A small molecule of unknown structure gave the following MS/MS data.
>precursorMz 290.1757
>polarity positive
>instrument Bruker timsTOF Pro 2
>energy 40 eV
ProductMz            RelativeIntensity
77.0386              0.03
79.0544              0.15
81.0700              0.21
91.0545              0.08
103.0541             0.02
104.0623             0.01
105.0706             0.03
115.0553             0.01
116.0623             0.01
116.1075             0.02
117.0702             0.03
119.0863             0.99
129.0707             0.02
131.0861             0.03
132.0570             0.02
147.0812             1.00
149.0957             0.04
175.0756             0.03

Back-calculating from [M+H]+, 290.1757 - 1.0073 yields a neutral mass of 289.1684 Da.
Taking C17H23NO3 from the 11 candidates at 10 ppm (+2.2 ppm error, RDBE 7).
Product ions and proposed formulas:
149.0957 C10H13O+, loss of C7H11NO2
147.0812 C10H11O+, loss of C7H13NO2
131.0861 C10H11+, loss of C7H13NO3
119.0863 C9H11+, loss of C8H13NO3
91.0545 C7H7+, loss of C10H17NO3; benzyl/tropylium
81.0700 C6H9+, loss of C11H15NO3
79.0544 C6H7+, loss of C11H17NO3
The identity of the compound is Cc1cc2c(cc1C)OC(C(=O)NCCC1CCCO1)C2, formula C17H23NO3.
